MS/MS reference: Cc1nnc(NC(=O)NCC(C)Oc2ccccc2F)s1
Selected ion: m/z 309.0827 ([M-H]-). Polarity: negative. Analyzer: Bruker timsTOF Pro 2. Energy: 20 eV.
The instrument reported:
strong (>30%): 111.0248 [C6H4FO-] 197.0501 [C7H9N4OS-]
medium (5-30%): 114.0123 [C3H4N3S-] 139.0081 [C4H3N4S-]
Collision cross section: 254.0
